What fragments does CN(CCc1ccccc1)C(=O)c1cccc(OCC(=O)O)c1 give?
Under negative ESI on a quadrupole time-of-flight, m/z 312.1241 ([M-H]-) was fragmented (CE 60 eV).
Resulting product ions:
{"productMz": [77.0383, 92.0268, 93.0347, 105.0344, 106.0425, 134.0618, 147.0323, 148.0398, 150.0561, 161.0478, 162.0560],
 "height": [3, 10, 35, 5, 2, 3, 6, 4, 15, 4, 100]}
